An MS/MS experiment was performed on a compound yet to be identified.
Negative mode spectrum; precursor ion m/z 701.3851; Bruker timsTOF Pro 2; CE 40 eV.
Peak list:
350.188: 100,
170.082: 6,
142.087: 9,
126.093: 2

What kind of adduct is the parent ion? [2M-H]-. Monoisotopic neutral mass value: 351.1958. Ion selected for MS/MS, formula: C36H51F2N6O6-. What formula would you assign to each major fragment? 350.188 C18H25FN3O3-, 170.082 C8H12NO3-, 142.087 C7H12NO2-. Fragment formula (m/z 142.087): C7H12NO2-. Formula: C18H26FN3O3. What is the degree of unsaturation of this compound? 7. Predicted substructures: carboxylic acid; amide; tertiary amine; aniline nitrogen; benzene ring; piperazine; aryl fluoride. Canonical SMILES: CCC(C)N(CC(=O)O)CC(=O)N1CCN(c2ccccc2F)CC1.
